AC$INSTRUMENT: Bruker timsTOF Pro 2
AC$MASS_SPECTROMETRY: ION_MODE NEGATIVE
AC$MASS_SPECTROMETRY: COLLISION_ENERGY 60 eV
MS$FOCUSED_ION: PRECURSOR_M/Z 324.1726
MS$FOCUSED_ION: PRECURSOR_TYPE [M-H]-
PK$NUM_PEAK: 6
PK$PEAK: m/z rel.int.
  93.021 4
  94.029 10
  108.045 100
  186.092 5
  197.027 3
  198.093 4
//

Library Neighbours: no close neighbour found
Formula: C19H23N3O2
Precursor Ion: C19H22N3O2-
Smiles: CN(Cc1cccc(=O)[nH]1)C(=O)c1ccc2c(c1)C(CN)CCC2
